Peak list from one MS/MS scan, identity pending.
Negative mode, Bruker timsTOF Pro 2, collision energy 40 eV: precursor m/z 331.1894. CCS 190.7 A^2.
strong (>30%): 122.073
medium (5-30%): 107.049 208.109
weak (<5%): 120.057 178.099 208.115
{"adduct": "[M-H]-", "formula": "C16H24N6O2", "smiles": "CCc1nc(C(C)NC(=O)c2cn(C)nc2C2CCOCC2)n[nH]1", "name": "N-[1-(5-ethyl-1H-1,2,4-triazol-3-yl)ethyl]-1-methyl-3-(oxan-4-yl)-1H-pyrazole-4-carboxamide"}
